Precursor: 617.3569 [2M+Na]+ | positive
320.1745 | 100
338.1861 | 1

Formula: C18H23N3O
Precursor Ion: C36H46N6NaO2+
Instrument: Bruker timsTOF Pro 2
Collision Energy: stepped 20/40/60 eV
Ccs: 270.8
